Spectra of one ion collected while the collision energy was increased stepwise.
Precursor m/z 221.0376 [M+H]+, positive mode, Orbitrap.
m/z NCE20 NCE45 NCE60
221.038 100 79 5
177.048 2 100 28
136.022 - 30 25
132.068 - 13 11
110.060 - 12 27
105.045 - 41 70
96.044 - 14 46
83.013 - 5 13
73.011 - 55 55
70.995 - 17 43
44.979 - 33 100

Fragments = 177.048 C9H9N2S+
Formula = C10H8N2O2S
Smiles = Cc1nc(-c2ccccn2)sc1C(=O)O
